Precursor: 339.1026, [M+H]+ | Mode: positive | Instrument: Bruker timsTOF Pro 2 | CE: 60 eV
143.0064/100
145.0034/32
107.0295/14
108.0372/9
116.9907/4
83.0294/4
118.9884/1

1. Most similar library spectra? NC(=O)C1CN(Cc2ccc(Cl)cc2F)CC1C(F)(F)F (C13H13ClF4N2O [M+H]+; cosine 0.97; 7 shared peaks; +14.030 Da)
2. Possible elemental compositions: C15H16ClFN4O2 (+2.2 ppm), C14H20ClFO6 (+6.2 ppm), C8H10F4N10O (-6.5 ppm), C10H14ClF3N8 (-8.5 ppm); 92 CHNOPSFCl formulas within 10 ppm
3. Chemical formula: C15H16ClFN4O2
4. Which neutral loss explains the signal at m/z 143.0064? C8H12N4O2
5. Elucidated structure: C(c1cc(F)ccc1Cl)N1CCC(n2cc(C(=O)OC)nn2)C1
